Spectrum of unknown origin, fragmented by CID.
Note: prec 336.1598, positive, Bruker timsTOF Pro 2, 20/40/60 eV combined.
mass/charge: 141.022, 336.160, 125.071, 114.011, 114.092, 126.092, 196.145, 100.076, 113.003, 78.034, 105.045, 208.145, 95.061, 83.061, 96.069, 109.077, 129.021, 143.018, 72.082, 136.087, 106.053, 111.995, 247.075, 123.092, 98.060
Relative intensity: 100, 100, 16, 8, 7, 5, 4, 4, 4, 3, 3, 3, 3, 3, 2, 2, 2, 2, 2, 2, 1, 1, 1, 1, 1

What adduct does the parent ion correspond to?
[M+H]+
Which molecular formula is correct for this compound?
C16H22ClN5O
Structure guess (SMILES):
CCN1CCOC(CNc2ccncc2Cl)C1c1ccnn1C
